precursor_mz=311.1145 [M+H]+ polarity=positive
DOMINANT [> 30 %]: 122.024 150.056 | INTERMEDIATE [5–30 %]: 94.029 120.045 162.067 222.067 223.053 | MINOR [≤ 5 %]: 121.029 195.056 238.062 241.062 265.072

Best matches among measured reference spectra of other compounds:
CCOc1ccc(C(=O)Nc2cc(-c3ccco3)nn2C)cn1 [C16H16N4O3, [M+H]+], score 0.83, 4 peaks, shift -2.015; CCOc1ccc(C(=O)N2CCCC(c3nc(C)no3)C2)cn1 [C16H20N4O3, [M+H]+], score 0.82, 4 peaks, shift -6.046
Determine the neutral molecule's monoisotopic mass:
310.1066
Formulas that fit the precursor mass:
C13H15FN4O4 (-1.6 ppm), C16H14N4O3 (+2.0 ppm), C12H18F3N2O2P (+4.6 ppm), C10H15N8O2P (+5.4 ppm), C11H12F2N8O (-9.6 ppm); 46 CHNOPSFCl formulas within 10 ppm
Formula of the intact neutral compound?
C16H14N4O3
Propose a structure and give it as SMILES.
CCOc1ncccc1C(=O)Nc1ccc(-c2nnco2)cc1
Which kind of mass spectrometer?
Bruker timsTOF Pro 2
Which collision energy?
40 eV
Collision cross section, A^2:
175.3
